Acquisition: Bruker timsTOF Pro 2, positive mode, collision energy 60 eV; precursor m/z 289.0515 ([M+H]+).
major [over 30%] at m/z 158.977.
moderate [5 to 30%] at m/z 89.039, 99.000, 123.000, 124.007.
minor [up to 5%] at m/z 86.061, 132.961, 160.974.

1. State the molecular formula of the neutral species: C12H14Cl2N2O2
2. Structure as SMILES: O=C(Cc1c(Cl)cccc1Cl)NC1CNCC1O
